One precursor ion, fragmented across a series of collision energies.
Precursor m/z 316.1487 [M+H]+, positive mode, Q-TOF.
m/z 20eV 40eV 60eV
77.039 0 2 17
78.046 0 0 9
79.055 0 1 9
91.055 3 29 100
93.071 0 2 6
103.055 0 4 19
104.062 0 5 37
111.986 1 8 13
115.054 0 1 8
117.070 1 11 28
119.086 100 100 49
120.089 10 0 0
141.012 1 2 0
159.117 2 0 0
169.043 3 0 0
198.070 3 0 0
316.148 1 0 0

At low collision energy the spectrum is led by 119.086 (C9H11+); at high energy, 91.055 (C7H7+) takes over.
{"fragments": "119.086 C9H11+; 117.070 C9H9+; 111.986 C4H2NOS+; 104.062 C8H8+; 103.055 C8H7+; 91.055 C7H7+; 77.039 C6H5+", "formula": "C17H21N3OS", "name": "2-(aminomethyl)-N-cyclopropyl-N-[(4-ethylphenyl)methyl]-1,3-thiazole-4-carboxamide", "smiles": "c1(CC)ccc(CN(C(=O)c2csc(CN)n2)C2CC2)cc1"}
